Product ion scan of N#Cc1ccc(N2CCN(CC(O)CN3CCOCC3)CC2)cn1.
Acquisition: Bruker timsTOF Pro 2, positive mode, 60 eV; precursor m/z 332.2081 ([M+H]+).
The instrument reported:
70.0652, 176 <C4H8N+>
72.0809, 51 <C4H10N+>
100.0759, 999 <C5H10NO+>
103.0294, 197 <C6H3N2+>
130.0404, 410 <C7H4N3+>
131.0601, 37 <C8H7N2+>
144.1024, 161 <C7H14NO2+>
157.0634, 33
158.0717, 284 <C9H8N3+>
171.0669, 43 <C9H7N4+>
186.0904, 147
201.1128, 60 <C11H13N4+>
CCS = 183.1
